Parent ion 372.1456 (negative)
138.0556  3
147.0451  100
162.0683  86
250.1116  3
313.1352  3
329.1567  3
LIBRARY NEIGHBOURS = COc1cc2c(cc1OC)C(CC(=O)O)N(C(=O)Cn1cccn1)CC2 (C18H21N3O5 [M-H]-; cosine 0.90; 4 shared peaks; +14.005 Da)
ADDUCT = [M-H]-
FORMULA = C20H23NO6
GROUPS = carboxylic acid, amide, methoxy, benzene ring, furan
SMILES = COc1cc2c(cc1OC)C(CC(=O)O)N(C(=O)c1cc(C)oc1C)CC2
INSTRUMENT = Bruker timsTOF Pro 2
COLLISION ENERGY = 40 eV
CCS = 210.1
